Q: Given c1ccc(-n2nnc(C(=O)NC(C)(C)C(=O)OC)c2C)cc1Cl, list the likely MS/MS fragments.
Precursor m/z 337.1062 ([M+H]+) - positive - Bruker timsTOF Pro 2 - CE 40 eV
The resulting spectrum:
[73.0649,4] = C4H9O+; [84.0447,4] = C4H6NO+; [110.9998,9] = C6H4Cl+; [116.0709,4] = C5H10NO2+; [128.0500,9]; [130.0649,4]; [131.0731,7]; [145.0889,3]; [152.0268,100]; [164.0268,47]
[167.0313,5]; [179.0386,4]; [180.0473,7]; [192.0218,34]; [219.0436,4] = C10H8ClN4+; [220.0277,7] = C10H7ClN3O+
Collision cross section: 181.6
